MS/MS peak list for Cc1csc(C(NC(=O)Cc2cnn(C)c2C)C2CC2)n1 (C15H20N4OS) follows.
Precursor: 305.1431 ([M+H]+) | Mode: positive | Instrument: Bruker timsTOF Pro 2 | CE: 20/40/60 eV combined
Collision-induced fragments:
109.0767 [58]
112.0221 [53]
113.0293 [29]
119.0733 [23]
137.0298 [305]
150.0377 [263]
152.0535 [999]
305.1438 [43]
